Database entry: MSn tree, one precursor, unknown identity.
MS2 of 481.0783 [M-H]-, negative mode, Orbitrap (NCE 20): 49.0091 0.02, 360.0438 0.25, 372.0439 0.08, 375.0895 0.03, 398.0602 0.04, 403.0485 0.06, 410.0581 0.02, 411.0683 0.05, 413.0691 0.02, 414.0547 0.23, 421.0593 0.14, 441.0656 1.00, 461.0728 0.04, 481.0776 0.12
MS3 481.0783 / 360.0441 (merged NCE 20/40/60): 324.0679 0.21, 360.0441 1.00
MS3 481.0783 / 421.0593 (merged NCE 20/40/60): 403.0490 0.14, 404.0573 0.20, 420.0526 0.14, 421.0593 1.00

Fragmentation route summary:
C23H13ClF3N6O-, minus F3H3 gives C23H10ClN6O-
{"formula": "C23H14ClF3N6O", "smiles": "[O-][n+]1cccc(-c2nc3c(Cl)cccc3cc2C(Nc2ncnc3cccnc23)C(F)(F)F)c1", "name": "Seletalisib"}
